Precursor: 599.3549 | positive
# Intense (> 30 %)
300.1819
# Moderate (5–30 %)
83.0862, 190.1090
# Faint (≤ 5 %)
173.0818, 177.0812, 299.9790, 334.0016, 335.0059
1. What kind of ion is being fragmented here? [2M+H]+
2. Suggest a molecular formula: C16H21N5O
3. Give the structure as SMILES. N#Cc1cnc(NC2CCN(C(=O)C3CCCCC3)C2)cn1
4. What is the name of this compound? 5-[(1-cyclohexanecarbonylpyrrolidin-3-yl)amino]pyrazine-2-carbonitrile
5. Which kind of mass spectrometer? Bruker timsTOF Pro 2
6. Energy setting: stepped 20/40/60 eV
7. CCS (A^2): 287.6
